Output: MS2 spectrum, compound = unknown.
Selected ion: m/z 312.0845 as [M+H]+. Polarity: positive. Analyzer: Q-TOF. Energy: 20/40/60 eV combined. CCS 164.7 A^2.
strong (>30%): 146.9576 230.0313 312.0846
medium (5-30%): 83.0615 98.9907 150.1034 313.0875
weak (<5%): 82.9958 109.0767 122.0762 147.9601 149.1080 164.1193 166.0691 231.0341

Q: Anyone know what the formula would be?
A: C13H17N3O2S2
Q: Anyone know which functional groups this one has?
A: sulfonamide; piperidine; thiophene; pyrazole
Q: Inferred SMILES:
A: Cn1nccc1C1CCCCN1S(=O)(=O)c1cccs1
